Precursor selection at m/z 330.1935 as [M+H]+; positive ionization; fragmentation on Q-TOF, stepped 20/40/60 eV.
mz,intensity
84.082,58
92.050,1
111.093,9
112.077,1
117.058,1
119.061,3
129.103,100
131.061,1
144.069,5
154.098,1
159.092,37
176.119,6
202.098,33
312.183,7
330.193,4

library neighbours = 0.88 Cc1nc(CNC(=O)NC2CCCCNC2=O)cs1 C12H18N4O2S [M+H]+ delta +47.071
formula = C17H23N5O2
diagnostic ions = 84.082 = tetrahydropyridinium (piperidine type)
groups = lactam; urea; benzene ring; pyrazole
name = 3-[2-(1-methyl-1H-indazol-3-yl)ethyl]-1-(4-methyl-2-oxopiperidin-3-yl)urea
smiles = n1(C)nc(CCNC(=O)NC2C(=O)NCCC2C)c2ccccc21
